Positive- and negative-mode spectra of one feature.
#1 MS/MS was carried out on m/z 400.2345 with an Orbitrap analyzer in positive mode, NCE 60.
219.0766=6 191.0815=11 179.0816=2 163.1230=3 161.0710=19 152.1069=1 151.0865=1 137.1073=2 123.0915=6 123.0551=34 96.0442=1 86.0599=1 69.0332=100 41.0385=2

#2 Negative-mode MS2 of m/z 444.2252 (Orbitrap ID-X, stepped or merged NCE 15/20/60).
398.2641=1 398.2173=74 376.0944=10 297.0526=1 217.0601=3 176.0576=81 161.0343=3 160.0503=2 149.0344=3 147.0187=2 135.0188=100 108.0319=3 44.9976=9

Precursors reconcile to 399.2272 from 400.2345 as [M+H]+, 399.2270 from 444.2252 as [M+HCOO]-.
Formula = C21H29N5O3
Smiles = Cc1nn(C)c(C)c1CCCN(C)C(=O)COc1ccc(NC(=O)C2CC2)cn1
Name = N-[6-({METHYL[3-(1,3,5-TRIMETHYL-1H-PYRAZOL-4-YL)PROPYL]CARBAMOYL}METHOXY)PYRIDIN-3-YL]CYCLOPROPANECARBOXAMIDE
